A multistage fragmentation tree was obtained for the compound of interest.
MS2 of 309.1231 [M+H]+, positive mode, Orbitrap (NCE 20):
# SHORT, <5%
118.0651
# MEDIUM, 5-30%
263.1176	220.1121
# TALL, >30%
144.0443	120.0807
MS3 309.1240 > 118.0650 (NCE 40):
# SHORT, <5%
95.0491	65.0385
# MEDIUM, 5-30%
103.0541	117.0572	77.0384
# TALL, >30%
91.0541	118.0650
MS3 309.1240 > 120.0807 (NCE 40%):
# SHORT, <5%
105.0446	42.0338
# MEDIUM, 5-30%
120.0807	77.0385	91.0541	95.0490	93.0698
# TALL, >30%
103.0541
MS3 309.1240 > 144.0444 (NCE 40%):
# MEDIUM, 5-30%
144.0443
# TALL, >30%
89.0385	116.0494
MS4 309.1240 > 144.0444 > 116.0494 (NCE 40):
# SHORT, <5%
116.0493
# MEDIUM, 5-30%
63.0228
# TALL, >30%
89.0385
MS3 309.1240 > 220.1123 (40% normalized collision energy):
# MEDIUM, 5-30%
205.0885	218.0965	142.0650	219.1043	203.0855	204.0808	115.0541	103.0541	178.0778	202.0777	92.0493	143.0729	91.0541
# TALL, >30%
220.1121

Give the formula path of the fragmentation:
C18H17N2O3+ -(C10H9NO3)-> C8H8N+
C18H17N2O3+ -(C10H7NO3)-> C8H10N+
C18H17N2O3+ -(C9H11NO2)-> C9H6NO+ -(CO)-> C8H6N+
State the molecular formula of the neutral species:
C18H16N2O3
Give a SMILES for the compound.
O=C(NC(Cc1ccccc1)C(=O)O)c1cc2ccccc2[nH]1
